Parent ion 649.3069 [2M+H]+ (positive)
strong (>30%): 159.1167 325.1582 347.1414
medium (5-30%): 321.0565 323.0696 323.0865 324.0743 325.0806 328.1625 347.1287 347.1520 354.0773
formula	C16H24N2O3S
smiles	CCS(=O)(=O)NCC(=O)NC1CC(C(C)C)c2ccccc21
instrument	Bruker timsTOF Pro 2
collision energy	20/40/60 eV combined
ccs	240.5
